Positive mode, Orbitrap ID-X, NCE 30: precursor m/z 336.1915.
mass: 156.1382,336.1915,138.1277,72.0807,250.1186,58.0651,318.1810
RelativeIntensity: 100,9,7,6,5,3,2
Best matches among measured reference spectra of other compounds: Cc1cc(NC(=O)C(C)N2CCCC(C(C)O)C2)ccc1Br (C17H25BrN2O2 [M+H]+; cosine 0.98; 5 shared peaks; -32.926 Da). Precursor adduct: [M+H]+. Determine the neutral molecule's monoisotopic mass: 335.1845. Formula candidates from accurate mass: C17H25N3O4 (-0.8 ppm), C10H25N9O2S (-2.9 ppm), C18H26FN3S (+3.2 ppm), C18H21N7 (-4.8 ppm); 15 CHNOPSFCl formulas within 5 ppm. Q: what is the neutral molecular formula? C17H25N3O4. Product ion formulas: 250.1186 C12H16N3O3+; 156.1382 C9H18NO+; 138.1277 C9H16N+; 72.0807 C4H10N+. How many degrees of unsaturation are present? 7. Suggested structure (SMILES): Cc1c(NC(=O)C(C)N2CCCC(C(C)O)C2)cccc1[N+](=O)[O-].
